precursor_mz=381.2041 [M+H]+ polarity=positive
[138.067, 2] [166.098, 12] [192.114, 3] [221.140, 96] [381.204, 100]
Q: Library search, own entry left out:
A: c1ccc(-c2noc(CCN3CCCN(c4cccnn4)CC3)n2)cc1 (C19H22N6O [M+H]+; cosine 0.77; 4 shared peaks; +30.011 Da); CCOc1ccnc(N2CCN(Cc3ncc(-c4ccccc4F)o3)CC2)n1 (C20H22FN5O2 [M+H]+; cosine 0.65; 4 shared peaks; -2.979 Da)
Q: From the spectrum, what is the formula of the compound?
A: C20H24N6O2
Q: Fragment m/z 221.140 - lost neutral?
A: C9H8N2O
Q: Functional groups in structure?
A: tertiary amine; benzene ring; piperazine; pyrimidine
Q: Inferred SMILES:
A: CCOc1ccnc(N2CCN(Cc3nc4ccccc4c(=O)n3C)CC2)n1
Q: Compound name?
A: 2-{[4-(4-ethoxypyrimidin-2-yl)piperazin-1-yl]methyl}-3-methyl-3,4-dihydroquinazolin-4-one
Q: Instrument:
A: Bruker timsTOF Pro 2
Q: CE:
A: 20 eV
Q: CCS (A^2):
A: 199.5
